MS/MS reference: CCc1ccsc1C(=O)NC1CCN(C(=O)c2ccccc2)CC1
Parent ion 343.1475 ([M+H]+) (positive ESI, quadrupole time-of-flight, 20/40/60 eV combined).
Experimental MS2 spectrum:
High (>30%) | 139.0216 [C7H7OS+]
Mid (5-30%) | 105.0338 [C7H5O+],77.0389 [C6H5+],343.1483 [C19H23N2O2S+],111.0267 [C6H7S+],141.0184
Low (<5%) | 97.0109 [C5H5S+]
